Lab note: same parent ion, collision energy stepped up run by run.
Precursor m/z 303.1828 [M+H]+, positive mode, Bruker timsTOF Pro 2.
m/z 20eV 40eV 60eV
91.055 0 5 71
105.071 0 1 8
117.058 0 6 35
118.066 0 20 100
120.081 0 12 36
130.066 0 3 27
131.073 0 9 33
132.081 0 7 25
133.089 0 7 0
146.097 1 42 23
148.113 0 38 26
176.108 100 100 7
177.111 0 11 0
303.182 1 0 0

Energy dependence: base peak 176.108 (C11H14NO+) at low CE -> 118.066 (C8H8N+) at high CE.
Formula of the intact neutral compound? C16H22N4O2
In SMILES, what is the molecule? Cc1nnc(CN(C)Cc2ccccc2N2CCOCC2)o1
